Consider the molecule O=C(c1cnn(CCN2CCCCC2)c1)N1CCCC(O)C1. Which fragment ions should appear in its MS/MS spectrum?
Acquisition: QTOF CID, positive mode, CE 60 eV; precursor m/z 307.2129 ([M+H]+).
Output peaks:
Ion at 69.0707, int. 5 = C5H9+;
Ion at 84.0813, int. 13 = C5H10N+;
Ion at 110.0973, int. 4 = C7H12N+;
Ion at 112.1125, int. 100 = C7H14N+
